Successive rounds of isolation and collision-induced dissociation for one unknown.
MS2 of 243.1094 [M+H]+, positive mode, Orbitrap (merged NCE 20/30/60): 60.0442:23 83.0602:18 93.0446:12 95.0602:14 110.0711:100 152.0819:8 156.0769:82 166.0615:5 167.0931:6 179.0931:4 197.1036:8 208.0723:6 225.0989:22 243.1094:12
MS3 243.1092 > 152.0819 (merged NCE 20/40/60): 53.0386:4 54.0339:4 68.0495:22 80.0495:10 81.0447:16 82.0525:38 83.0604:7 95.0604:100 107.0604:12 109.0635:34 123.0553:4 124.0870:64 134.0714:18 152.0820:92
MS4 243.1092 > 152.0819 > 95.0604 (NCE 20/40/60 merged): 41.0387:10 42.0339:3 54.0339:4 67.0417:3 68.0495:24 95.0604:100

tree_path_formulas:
C9H15N4O4+ -(C2H5NO3)-> C7H10N3O+ -(C2H3NO)-> C5H7N2+
Formula	C9H14N4O4
Smiles	NC(CO)C(=O)NC(Cc1cnc[nH]1)C(=O)O
Name	Ser-His
